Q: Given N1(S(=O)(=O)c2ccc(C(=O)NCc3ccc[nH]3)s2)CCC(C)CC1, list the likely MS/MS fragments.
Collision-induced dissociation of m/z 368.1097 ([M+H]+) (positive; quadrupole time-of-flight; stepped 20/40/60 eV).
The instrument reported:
80.049 = 100 [C5H6N+];
98.097 = 3 [C6H12N+];
110.990 = 7 [C5H3OS+];
272.042 = 5 [C11H14NO3S2+];
289.068 = 6 [C11H17N2O3S2+]
Ion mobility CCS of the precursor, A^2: 195.3
